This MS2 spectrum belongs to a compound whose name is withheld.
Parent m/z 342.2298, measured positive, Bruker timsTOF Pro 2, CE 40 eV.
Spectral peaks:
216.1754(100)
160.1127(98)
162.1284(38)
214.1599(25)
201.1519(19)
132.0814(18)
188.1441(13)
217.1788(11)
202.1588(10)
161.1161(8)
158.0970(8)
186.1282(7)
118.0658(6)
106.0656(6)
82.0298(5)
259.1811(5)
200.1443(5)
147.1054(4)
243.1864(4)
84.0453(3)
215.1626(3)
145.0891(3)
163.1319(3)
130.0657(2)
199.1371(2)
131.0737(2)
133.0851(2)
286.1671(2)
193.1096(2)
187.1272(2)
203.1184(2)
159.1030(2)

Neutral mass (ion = [M+H]+): 342.2298 - 1.0073 = 341.2225 Da.
Against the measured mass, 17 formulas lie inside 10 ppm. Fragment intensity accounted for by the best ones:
C16H28FN5O2 -0.5 ppm, 79%
C17H32N3O2P -2.0 ppm, 79%
C19H27N5O +2.8 ppm, 87%
C16H31N5OS -7.1 ppm, 73%
C12H32N5O4P +9.8 ppm, 50%
best_formula=C19H27N5O ppm_error=+2.8 rdbe=9
Explained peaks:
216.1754 C15H22N+, loss of C4H6N4O
214.1599 C15H20N+, loss of C4H8N4O
201.1519 C14H19N+, loss of C5H9N4O
188.1441 C13H18N+, loss of C6H10N4O
162.1284 C11H16N+, loss of C8H12N4O
160.1127 C11H14N+, loss of C8H14N4O
132.0814 C9H10N+, loss of C10H18N4O
Give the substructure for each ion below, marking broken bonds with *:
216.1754 *C1CCN(c2ccc(C(C)(C)C)cc2)CC1
214.1599 *C1CCN(c2ccc(C(C)(C)C)cc2)CC1
Note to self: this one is O=C(NC1CCN(c2ccc(C(C)(C)C)cc2)CC1)c1cn(C)nn1, C19H27N5O.
